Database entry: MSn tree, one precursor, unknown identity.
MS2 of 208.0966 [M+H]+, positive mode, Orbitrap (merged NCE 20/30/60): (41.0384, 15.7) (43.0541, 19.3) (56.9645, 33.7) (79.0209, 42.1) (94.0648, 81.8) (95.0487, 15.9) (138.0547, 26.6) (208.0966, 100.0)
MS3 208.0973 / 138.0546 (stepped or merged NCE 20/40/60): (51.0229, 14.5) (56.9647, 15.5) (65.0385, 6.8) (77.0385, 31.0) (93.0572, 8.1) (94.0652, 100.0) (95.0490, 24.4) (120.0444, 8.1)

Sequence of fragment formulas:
C11H14NO3+, minus C4H6O gives C7H8NO2+
formula	C11H13NO3
smiles	CC(C)C(=O)Nc1ccc(C(=O)O)cc1
name	4-(isobutyrylamino)benzoic acid
